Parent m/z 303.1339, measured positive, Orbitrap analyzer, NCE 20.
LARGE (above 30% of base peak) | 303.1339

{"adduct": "[M+H]+", "formula": "C16H18N2O4"}
